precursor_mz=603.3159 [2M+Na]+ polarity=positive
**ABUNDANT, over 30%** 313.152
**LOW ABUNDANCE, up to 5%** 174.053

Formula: C16H22N2O3
Fragments: 313.152 C16H22N2NaO3+
Smiles: CCc1ccnc(C(=O)NCC2(C(=O)O)CCCCC2)c1
Instrument: Bruker timsTOF Pro 2
Collision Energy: 40 eV
Ccs: 247.2
